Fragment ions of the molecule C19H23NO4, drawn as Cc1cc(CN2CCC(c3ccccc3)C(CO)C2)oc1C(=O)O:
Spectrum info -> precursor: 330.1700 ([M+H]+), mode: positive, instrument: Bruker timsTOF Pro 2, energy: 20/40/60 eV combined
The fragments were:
{picco 83.0500: 8, picco 93.0342: 12, picco 95.0500: 9, picco 111.0447: 20, picco 139.0396: 96, picco 190.1233: 2, picco 192.1388: 7, picco 312.1606: 4, picco 330.1712: 100}
Ion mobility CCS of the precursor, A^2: 178.0
